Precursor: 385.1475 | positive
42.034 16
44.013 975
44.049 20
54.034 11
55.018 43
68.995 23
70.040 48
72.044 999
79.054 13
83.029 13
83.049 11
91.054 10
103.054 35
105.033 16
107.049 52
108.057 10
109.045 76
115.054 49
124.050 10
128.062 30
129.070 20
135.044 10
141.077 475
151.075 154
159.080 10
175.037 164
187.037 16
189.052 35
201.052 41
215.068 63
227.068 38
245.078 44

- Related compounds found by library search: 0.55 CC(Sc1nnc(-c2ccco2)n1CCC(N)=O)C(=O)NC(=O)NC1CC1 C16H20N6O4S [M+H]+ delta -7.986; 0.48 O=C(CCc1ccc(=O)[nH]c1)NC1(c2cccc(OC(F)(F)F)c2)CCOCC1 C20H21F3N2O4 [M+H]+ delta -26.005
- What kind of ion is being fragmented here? [M+H]+
- Candidate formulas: C17H19F3N4O3 (-1.8 ppm), C10H25ClF3N6O2P (-3.9 ppm), C16H25N4O3PS (+4.5 ppm), C14H20F4N4O4 (-4.8 ppm); 64 CHNOPSFCl formulas within 5 ppm
- What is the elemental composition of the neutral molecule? C17H19F3N4O3
- Calculated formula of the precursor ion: C17H20F3N4O3+
- Which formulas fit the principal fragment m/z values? 141.077 C5H9N4O+, 72.044 C3H6NO+, 44.013 CH2NO+
- Can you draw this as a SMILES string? O=C(CCn1ccnn1)NC1(c2cccc(OC(F)(F)F)c2)CCOCC1
- Which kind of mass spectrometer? Orbitrap ID-X, MSn scans merged into one pseudo-MS2
- Which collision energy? merged NCE 15/20/40/60
